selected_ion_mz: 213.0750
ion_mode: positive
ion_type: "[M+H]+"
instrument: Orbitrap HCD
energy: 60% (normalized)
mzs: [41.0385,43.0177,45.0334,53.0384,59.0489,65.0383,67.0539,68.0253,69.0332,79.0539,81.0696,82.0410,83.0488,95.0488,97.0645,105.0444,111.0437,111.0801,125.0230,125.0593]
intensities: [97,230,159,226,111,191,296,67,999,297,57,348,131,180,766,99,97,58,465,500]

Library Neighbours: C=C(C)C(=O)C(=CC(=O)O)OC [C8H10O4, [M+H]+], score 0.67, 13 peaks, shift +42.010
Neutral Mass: 212.0685
Formula: C10H12O5
Fragments: 125.0593 C7H9O2+; 97.0645 C6H9O+; 69.0332 C4H5O+
Class: Organoheterocyclic compounds > Pyrans > Pyranones and derivatives
Smiles: COc1cc(C(C)CC(=O)O)oc(=O)c1
